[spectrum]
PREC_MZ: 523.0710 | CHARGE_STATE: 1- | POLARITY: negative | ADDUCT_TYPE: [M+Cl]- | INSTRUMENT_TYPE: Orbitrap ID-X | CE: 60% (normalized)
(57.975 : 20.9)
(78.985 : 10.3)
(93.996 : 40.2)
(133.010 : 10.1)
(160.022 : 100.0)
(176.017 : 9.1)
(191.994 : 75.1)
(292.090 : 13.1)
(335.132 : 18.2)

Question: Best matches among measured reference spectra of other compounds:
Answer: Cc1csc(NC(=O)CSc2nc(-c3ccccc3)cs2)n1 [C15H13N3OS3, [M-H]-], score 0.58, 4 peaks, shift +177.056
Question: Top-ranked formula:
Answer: C22H24N4O3S3
Question: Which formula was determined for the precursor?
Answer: C22H24ClN4O3S3-
Question: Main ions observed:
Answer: 93.996 CH4NO2S-, 78.985 CH3O2S-, 57.975 CNS-
Question: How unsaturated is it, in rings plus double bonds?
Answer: 13
Question: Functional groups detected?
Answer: amide; aniline nitrogen; sulfonamide; thioether; benzene ring; piperazine; thiazole
Question: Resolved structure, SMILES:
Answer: CS(=O)(=O)N1CCN(c2ccccc2NC(=O)CSc2nc(-c3ccccc3)cs2)CC1
